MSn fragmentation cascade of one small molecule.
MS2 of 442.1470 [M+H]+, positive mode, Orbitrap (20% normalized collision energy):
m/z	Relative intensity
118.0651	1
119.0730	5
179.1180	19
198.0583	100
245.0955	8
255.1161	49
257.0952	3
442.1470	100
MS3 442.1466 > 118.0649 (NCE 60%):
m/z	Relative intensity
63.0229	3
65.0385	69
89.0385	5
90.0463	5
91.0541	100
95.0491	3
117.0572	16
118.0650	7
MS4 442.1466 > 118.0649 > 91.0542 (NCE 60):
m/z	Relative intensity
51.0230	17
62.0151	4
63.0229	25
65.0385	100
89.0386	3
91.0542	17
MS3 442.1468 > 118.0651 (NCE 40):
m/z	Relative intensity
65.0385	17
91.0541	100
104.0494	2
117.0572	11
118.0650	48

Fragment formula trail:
C19H28N3O5S2+ -(C11H20N2O5S2)-> C8H8N+ -(CHN)-> C7H7+
formula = C19H27N3O5S2
smiles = CN(CCOc1ccc(NS(C)(=O)=O)cc1)CCc1ccc(NS(C)(=O)=O)cc1
name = Dofetilide
